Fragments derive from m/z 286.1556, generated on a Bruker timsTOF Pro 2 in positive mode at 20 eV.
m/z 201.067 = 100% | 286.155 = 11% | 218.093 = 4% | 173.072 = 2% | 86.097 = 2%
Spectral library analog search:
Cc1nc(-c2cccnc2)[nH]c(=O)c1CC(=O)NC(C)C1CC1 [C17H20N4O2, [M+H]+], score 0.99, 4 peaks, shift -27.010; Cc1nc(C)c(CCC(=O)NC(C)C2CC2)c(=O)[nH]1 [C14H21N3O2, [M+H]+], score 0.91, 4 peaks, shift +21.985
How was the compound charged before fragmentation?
[M+H]+
Proposed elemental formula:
C16H19N3O2
Product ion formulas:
218.093 C11H12N3O2+, 201.067 C11H9N2O2+
From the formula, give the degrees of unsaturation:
9
Putative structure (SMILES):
CC(NC(=O)CCc1nc2ccccc2c(=O)[nH]1)C1CC1
